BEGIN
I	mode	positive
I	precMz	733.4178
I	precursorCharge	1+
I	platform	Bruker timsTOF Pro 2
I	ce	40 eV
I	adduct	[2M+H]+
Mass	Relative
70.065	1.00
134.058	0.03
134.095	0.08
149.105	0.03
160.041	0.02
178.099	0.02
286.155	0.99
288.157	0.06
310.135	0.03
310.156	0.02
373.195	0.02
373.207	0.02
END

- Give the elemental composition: C21H26N4O2
- Which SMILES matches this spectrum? Cn1cccc1C1CCCN1C(=O)NCc1cccc(C(=O)NC2CC2)c1
- Name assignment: N-{[3-(cyclopropylcarbamoyl)phenyl]methyl}-2-(1-methyl-1H-pyrrol-2-yl)pyrrolidine-1-carboxamide
